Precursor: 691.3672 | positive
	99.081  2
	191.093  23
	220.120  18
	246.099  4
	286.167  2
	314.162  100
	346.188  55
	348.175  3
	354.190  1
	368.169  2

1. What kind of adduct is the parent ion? [2M+H]+
2. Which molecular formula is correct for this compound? C17H23N5O3
3. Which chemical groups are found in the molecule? amide, methoxy, imidazole
4. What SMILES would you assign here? C1N(C(=O)C2(OC)CCCC2)CC1(C)c1nnc(-c2cn(C)cn2)o1
5. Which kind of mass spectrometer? Bruker timsTOF Pro 2
6. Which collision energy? 40 eV
7. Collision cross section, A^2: 257.2
